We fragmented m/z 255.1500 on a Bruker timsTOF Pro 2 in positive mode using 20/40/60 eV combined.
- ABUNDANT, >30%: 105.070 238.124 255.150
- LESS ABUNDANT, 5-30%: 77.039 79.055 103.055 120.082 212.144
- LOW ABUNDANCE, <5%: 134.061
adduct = [M+H]+
neutral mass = 254.1419
precursor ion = C16H19N2O+
fragments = 238.124 C16H16NO+, 105.070 C8H9+, 103.055 C8H7+, 79.055 C6H7+, 77.039 C6H5+
neutral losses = H3N (ammonia) to 238.124
formula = C16H18N2O
smiles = O=C(N)c1ccc(NCc2cccc(C)c2)cc1C
name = 2-methyl-4-{[(3-methylphenyl)methyl]amino}benzamide
